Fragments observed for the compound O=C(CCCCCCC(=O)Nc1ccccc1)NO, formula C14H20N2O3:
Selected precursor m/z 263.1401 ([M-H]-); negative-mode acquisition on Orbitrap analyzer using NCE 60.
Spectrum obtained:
92.0500 [100] 41.9981 [60] 71.0133 [3] 83.0497 [3] 111.0812 [2] 57.9930 [2]
